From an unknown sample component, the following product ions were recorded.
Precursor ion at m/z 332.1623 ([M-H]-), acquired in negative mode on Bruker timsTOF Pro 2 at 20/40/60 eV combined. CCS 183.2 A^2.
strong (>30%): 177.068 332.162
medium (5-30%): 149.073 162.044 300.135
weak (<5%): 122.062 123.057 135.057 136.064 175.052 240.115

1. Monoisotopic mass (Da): 333.1689
2. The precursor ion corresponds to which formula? C17H22N3O4-
3. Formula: C17H23N3O4
4. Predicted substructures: amide; methoxy; furan; pyrimidine
5. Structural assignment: C(Cc1c(C)nc(C)[nH]c1=O)C(=O)NC(COC)c1ccc(C)o1
6. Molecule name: 3-(2,4-dimethyl-6-oxo-1,6-dihydropyrimidin-5-yl)-N-[2-methoxy-1-(5-methylfuran-2-yl)ethyl]propanamide
